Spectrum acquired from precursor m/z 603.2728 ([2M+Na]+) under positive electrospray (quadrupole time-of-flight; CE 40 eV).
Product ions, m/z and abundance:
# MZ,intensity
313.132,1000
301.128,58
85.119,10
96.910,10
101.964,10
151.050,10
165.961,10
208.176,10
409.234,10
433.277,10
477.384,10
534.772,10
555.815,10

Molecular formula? C16H19FN2O2
Assigned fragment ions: 313.132 C16H19FN2NaO2+
What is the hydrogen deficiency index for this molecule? 8
Translate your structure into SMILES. N#CC1(C(=O)NC(CO)Cc2ccc(F)cc2)CCCC1
